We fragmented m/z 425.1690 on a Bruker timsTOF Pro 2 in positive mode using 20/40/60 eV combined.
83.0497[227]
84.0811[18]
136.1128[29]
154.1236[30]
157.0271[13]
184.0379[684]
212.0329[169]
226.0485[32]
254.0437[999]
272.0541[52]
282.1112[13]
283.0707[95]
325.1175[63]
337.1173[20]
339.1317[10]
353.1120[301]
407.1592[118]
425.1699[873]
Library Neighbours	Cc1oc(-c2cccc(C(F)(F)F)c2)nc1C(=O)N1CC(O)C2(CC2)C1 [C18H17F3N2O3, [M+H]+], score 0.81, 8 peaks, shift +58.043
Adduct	[M+H]+
Formula	C21H23F3N2O4
Rdbe	10
Groups	amide; benzene ring; morpholine; trifluoromethyl
Smiles	Cc1oc(-c2cccc(C(F)(F)F)c2)nc1C(=O)N1CC(C)(C)OC2(CCOC2)C1
